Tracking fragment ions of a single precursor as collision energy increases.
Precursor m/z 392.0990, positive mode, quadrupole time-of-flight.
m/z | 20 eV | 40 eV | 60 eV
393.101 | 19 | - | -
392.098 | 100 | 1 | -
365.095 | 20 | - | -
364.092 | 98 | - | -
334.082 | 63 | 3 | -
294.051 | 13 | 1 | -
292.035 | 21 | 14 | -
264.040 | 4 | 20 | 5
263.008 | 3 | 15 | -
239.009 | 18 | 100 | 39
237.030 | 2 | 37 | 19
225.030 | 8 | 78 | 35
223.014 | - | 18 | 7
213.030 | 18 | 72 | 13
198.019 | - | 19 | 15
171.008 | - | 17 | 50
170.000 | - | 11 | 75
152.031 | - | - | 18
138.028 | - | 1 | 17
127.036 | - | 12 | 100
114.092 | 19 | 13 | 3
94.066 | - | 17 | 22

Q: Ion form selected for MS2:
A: [M+H]+
Q: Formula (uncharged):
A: C17H15F2N5O2S
Q: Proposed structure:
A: C(n1cc(C(=O)Nc2nc(-c3ccc(F)c(F)c3)cs2)nn1)C1(C)COC1
